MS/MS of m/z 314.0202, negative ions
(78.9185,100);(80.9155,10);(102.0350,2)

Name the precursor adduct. [M-H]-. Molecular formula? C13H15BrFNO2. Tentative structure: O=C(NCc1ccc(Br)c(F)c1)C1CCOCC1. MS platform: Bruker timsTOF Pro 2. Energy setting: 60 eV. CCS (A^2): 165.2.
